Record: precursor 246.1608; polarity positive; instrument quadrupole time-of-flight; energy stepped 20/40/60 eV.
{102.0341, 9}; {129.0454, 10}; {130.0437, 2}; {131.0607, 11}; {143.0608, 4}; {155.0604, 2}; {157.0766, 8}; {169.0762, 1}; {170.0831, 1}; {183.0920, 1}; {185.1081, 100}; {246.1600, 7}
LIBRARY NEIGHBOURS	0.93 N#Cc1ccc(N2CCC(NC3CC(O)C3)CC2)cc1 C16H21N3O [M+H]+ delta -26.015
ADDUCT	[M+H]+
FORMULA	C14H19N3O
SMILES	N#Cc1ccc(N2CCC(NCCO)CC2)cc1
